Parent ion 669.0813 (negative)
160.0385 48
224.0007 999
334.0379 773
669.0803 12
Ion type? [2M-H]-
Enter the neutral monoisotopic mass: 335.0439
Proposed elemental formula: C13H12F3NO4S
Predicted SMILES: O=C(O)C1C=CC(NS(=O)(=O)c2cccc(C(F)(F)F)c2)C1
Instrument: Bruker timsTOF Pro 2
Which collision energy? 20/40/60 eV combined
Collision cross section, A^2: 233.7
